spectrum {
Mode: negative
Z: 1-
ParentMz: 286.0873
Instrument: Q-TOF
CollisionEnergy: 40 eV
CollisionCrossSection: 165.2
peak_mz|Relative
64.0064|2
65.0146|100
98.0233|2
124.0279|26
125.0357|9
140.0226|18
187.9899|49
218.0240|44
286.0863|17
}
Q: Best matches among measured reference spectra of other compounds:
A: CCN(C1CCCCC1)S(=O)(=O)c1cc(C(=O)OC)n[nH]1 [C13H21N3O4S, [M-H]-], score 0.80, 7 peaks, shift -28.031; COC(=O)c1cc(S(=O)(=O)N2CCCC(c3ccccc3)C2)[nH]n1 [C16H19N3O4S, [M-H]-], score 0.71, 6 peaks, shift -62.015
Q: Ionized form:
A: [M-H]-
Q: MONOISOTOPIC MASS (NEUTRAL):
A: 287.0940
Q: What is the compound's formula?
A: C11H17N3O4S
Q: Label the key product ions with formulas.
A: 218.0240 C6H8N3O4S-, 187.9899 C5H4N2O4S-, 125.0357 C5H5N2O2-, 124.0279 C5H4N2O2-, 65.0146 C3HN2-
Q: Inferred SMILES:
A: COC(=O)c1cc(S(=O)(=O)N(C)C(C)C2CC2)[nH]n1
